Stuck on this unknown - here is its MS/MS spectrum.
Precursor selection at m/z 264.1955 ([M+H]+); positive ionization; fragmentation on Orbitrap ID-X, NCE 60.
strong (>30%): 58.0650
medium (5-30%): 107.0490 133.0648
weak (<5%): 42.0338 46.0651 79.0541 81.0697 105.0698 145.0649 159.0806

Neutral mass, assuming [M+H]+: 264.1955 - 1.0073 = 263.1882 Da.
Elemental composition C16H25NO2 (-1.2 ppm, RDBE 5), picked from 4 formulas within 5 ppm.
Which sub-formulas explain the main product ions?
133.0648 C9H9O+, loss of C7H17NO
107.0490 C7H7O+, loss of C9H19NO
58.0650 C3H8N+, loss of C13H18O2; dimethyliminium
These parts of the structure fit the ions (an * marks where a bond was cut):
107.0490 *C(*)c1ccc(O)cc1
58.0650 *CN(C)C
Class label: Organooxygen compounds / Alcohols and polyols
So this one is Desvenlafaxine, C16H25NO2, with SMILES c1cc(C(CN(C)C)C2(O)CCCCC2)ccc1O.
